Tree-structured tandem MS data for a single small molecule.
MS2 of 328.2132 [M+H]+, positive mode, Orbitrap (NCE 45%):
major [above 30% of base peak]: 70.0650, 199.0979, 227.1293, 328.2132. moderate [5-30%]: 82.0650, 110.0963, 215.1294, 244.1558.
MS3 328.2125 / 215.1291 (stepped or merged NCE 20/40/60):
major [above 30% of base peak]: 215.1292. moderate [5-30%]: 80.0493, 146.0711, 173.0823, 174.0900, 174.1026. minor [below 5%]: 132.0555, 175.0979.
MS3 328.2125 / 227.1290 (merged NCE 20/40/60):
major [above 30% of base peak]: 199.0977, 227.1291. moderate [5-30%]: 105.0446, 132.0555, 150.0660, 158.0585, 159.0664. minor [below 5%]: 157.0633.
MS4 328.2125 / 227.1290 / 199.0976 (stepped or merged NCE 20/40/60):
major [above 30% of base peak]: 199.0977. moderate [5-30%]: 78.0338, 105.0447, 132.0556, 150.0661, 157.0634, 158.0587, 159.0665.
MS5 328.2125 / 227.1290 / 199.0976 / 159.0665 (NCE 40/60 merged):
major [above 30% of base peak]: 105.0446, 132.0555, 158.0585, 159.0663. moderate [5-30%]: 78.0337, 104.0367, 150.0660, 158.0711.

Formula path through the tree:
C18H26N5O+, minus C6H11NO gives C12H15N4+
C18H26N5O+, minus C5H11NO gives C13H15N4+, minus C2H4 gives C11H11N4+, minus C3H4 gives C8H7N4+
Molecular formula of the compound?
C18H25N5O
Predicted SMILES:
c1cn2nc(C3CC3)cc2c(NC2CCN(C3CCOCC3)C2)n1
